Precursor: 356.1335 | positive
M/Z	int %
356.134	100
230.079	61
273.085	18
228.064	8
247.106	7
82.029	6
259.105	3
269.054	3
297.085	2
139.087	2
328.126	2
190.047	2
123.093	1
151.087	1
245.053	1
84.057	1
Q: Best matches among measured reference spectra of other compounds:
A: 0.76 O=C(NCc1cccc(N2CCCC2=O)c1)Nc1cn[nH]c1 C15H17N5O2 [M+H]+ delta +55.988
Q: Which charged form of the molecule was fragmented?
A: [M+H]+
Q: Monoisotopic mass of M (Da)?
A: 355.1256
Q: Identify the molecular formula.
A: C15H16F3N5O2
Q: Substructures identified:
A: amide, aniline nitrogen, benzene ring, pyrrolidine, trifluoromethyl
Q: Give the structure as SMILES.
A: Cn1nncc1C(=O)NC1CCN(c2cccc(OC(F)(F)F)c2)C1
Q: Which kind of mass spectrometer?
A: Bruker timsTOF Pro 2
Q: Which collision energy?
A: 20 eV
Q: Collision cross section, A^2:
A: 183.7
